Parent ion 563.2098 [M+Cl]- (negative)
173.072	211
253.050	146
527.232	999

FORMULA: C27H36N4O5S
FRAGMENTS: 527.232 C27H35N4O5S-; 173.072 C10H9N2O-
GROUPS: amide; methoxy; sulfonamide; benzene ring; pyridine; indole; piperidine
SMILES: CCS(=O)(=O)N1CCC(C(C)n2c(C)c(C(=O)NCc3c(OC)cc(C)[nH]c3=O)c3ccccc32)CC1
INSTRUMENT: Orbitrap ID-X
COLLISION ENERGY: stepped or merged NCE 15/20/60
